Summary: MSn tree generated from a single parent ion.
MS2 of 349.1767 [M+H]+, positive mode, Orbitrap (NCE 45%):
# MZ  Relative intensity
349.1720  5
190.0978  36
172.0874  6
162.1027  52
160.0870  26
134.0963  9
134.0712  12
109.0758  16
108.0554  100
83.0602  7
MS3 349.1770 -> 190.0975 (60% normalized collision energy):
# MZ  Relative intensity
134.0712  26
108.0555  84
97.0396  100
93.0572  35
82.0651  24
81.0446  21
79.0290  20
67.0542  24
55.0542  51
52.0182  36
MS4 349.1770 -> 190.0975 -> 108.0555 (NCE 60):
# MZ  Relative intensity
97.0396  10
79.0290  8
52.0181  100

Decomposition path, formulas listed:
C19H21N6O+ -(C9H9N3)-> C10H12N3O+ -(C5H6O)-> C5H6N3+
{"formula": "C19H20N6O", "smiles": "O=C(Nc1ccc(-c2cnc[nH]2)cc1)C1CCN(c2cnccn2)CC1"}
